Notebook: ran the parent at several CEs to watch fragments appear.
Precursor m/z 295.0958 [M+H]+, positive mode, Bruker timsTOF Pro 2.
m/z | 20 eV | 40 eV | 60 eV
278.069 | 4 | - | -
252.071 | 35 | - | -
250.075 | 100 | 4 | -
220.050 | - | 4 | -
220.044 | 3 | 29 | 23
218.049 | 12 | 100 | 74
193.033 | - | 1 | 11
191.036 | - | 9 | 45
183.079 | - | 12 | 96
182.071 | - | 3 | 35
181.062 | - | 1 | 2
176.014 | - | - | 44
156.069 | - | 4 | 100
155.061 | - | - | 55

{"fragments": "250.075 C12H13ClN3O+, 218.049 C11H9ClN3+", "formula": "C13H15ClN4O2", "smiles": "C1C(OC)CC(C(N)=O)N1c1ncc(Cl)c(C)c1C#N"}
